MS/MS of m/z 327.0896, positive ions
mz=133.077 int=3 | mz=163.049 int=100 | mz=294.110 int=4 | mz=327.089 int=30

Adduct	[M+H]+
Neutral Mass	326.0813
Candidate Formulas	C14H13F3N4S (+3.1 ppm), C19H10N4O2 (+6.0 ppm), C12H17ClF2N2O4 (-6.6 ppm), C9H16FN4O6P (+9.7 ppm), C8H18ClF3N4O2S (+9.9 ppm); 81 CHNOPSFCl formulas within 10 ppm
Formula	C14H13F3N4S
Smiles	Cc1ccc2[nH]c(SCc3nccn3CC(F)(F)F)nc2c1
Instrument	Bruker timsTOF Pro 2
Collision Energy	20/40/60 eV combined
Ccs	168.6
